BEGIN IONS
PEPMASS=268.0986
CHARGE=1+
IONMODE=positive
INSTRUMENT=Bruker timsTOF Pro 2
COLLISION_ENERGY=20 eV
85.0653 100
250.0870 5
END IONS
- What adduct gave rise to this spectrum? [M+H]+
- Monoisotopic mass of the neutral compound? 267.0907
- What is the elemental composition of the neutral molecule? C13H14FNO4
- What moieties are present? carboxylic acid, amide, benzene ring, aryl fluoride
- Molecular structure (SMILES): O=C(Nc1cc(C(=O)O)ccc1F)C1CCCCO1
- Can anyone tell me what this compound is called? 4-fluoro-3-(oxane-2-amido)benzoic acid
